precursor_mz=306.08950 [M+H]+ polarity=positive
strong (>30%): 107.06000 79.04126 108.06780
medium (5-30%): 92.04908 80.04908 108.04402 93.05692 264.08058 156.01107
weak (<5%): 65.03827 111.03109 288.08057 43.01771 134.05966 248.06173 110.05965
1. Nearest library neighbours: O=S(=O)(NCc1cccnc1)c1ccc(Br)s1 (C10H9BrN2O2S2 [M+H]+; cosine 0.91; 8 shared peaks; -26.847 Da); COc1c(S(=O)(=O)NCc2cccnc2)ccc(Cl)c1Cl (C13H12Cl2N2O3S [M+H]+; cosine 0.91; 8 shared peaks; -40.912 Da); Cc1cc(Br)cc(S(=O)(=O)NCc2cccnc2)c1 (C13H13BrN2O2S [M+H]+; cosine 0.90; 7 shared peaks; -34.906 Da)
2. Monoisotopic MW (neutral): 305.0834
3. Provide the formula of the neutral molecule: C14H15N3O3S
4. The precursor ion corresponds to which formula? C14H16N3O3S+
5. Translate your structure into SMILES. CC(=O)Nc1ccc(S(=O)(=O)NCc2cccnc2)cc1
6. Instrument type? Orbitrap ID-X
7. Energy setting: 60% (normalized)
